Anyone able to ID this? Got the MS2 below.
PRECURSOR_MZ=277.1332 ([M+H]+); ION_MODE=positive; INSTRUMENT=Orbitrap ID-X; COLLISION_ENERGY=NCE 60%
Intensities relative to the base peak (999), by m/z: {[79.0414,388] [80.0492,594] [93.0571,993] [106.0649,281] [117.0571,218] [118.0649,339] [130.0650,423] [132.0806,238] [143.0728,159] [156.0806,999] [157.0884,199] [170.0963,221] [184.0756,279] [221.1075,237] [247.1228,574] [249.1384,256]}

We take [M+H]+, so the intact neutral weighs 277.1332 - 1.0073 = 276.1259 Da.
5 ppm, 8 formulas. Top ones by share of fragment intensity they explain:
C8H14F2N8O +0.2 ppm, 100%
C18H16N2O -1.2 ppm, 100%
C10H18ClFN6 -2.3 ppm, 68%
C11H13FN8 +4.4 ppm, 83%
Fragment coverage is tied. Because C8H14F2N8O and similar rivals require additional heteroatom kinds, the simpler C18H16N2O is chosen (-1.2 ppm; RDBE 12).
Diagnostic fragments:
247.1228 C17H15N2+, loss of formaldehyde (CH2O)
156.0806 C11H10N+, loss of C7H7NO
130.0650 C9H8N+, loss of C9H9NO
118.0649 C8H8N+, loss of C10H9NO
106.0649 C7H8N+, loss of C11H9NO
80.0492 C5H6N+, loss of C13H11NO
79.0414 C5H5N+, loss of C13H12NO
The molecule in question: SC66 (C18H16N2O), SMILES O=C1C(=Cc2ccncc2)CCCC1=Cc1ccncc1.
Class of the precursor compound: Organoheterocyclic compounds / Pyridines and derivatives
